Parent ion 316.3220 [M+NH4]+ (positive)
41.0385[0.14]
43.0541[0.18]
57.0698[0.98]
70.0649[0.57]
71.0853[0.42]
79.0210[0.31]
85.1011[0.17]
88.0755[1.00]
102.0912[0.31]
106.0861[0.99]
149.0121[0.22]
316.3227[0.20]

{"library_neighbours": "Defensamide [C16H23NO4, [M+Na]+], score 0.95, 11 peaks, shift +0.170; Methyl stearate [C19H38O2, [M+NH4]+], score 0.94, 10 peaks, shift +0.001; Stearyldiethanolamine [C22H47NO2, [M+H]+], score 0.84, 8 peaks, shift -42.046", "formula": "C19H38O2", "fragments": "85.1011 C6H13+, 71.0853 C5H11+, 57.0698 C4H9+, 43.0541 C3H7+, 41.0385 C3H5+", "np_class": "Fatty acids > Fatty Acids and Conjugates > Unsaturated fatty acids", "smiles": "CCCCCCCCCCCCCCCCCCC(=O)O", "name": "Nonadecanoic acid", "reported_from": "Allium sativum, Allium cepa", "instrument": "Orbitrap ID-X", "collision_energy": "NCE 45%"}
